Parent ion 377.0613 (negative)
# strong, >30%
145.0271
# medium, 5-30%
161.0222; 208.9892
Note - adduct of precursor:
[M-H]-
Molecular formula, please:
C15H17F3N2O2S2
Major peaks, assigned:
208.9892 C7H4F3O2S-; 145.0271 C7H4F3-
Functional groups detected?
tertiary amine, sulfonamide, benzene ring, thiophene, trifluoromethyl
What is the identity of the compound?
N-[2-(dimethylamino)-2-(thiophen-2-yl)ethyl]-4-(trifluoromethyl)benzene-1-sulfonamide
Suggested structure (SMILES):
CN(C)C(CNS(=O)(=O)c1ccc(C(F)(F)F)cc1)c1cccs1
Instrument:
Bruker timsTOF Pro 2
Which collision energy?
60 eV
Collision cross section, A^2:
182.8
